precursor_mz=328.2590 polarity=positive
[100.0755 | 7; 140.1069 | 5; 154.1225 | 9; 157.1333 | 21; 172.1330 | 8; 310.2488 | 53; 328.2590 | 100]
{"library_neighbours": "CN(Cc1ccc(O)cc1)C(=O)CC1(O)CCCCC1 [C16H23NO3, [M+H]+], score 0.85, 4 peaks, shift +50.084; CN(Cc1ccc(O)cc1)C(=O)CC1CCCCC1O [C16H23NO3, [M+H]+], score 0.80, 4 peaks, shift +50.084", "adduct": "[M+H]+", "formula": "C17H33N3O3", "fragments": "310.2488 C17H32N3O2+, 172.1330 C9H18NO2+, 157.1333 C8H17N2O+, 154.1225 C9H16NO+, 140.1069 C8H14NO+, 100.0755 C5H10NO+", "diagnostic_ions": "100.0755 = methylene-morpholinium", "smiles": "CC(C)N1CCC(C(=O)NCC(C)(O)CN2CCOCC2)CC1", "instrument": "Orbitrap ID-X", "collision_energy": "NCE 20"}
